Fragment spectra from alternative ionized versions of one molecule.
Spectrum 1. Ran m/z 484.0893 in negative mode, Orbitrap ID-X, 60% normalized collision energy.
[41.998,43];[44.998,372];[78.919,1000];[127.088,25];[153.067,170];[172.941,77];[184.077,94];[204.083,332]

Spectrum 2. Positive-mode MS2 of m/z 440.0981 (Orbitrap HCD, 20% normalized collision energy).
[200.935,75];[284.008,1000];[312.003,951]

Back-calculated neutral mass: 439.0911 from 484.0893 as [M+HCOO]-, 439.0908 from 440.0981 as [M+H]+.
What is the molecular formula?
C19H23BrFN3O3
Fragment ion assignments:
from the [M+HCOO]- precursor, 204.083 C12H11FNO-; 184.077 C12H10NO-; 172.941 C6H3BrF-; 153.067 C7H9N2O2-; 78.919 Br-
Which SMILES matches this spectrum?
CC1CCNC(=O)C1NC(=O)C1CCCCN1C(=O)c1ccc(Br)c(F)c1
